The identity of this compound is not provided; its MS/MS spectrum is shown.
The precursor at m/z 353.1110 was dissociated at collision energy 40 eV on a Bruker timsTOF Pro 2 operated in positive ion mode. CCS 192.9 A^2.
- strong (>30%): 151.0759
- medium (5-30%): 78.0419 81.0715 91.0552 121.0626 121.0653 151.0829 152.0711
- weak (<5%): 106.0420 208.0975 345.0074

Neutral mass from [M+Na]+: 353.1110 - 22.9892 = 330.1218 Da.
Formula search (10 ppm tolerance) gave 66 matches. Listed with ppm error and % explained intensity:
C17H18N2O5 +0.6 ppm, 99%
C10H18N8O3S -1.4 ppm, 99%
C14H19FN2O6 -2.8 ppm, 99%
C12H19ClN6O3 +3.2 ppm, 99%
C11H19N6O4P +3.8 ppm, 99%
Candidate C17H18N2O5 preferred (+0.6 ppm, RDBE 10); candidates such as C10H18N8O3S achieve the same coverage only with more heteroatom kinds.
The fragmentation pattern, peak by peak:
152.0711 C8H10NO2+, loss of C9H8NNaO3
151.0759 C9H11O2+, loss of C8H7N2NaO3
121.0653 C8H9O+, loss of C9H9N2NaO4; methoxybenzyl
106.0420 C7H6O+, loss of C10H12N2NaO4
91.0552 C7H7+, loss of C10H11N2NaO5; benzyl/tropylium
81.0715 C6H9+, loss of C11H9N2NaO5
Cleavage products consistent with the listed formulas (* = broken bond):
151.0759 *Cc1ccc(OC)cc1OC
It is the C17H18N2O5 compound drawn as COC(=O)c1ccc(C(=O)NCc2ccc(OC)cc2OC)nc1.
